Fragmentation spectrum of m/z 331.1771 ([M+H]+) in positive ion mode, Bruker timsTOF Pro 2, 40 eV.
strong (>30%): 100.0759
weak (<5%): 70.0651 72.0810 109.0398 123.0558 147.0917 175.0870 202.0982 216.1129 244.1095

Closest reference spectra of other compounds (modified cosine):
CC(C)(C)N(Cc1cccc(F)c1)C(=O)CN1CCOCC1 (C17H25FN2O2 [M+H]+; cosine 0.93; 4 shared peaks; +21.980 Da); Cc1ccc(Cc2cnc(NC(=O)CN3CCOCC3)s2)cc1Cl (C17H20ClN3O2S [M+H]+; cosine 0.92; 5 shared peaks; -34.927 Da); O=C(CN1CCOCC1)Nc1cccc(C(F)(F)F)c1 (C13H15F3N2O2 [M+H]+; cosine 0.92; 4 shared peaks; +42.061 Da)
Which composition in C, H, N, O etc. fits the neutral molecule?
C17H22N4O3
Formula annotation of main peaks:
202.0982 C11H12N3O+; 100.0759 C5H10NO+; 70.0651 C4H8N+
Which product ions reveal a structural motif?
100.0759 = methylene-morpholinium
What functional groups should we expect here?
amide, tertiary amine, benzene ring, morpholine, pyrazole
Proposed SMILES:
Cc1c(NC(=O)CN2CCOCC2)c(=O)n(-c2ccccc2)n1C
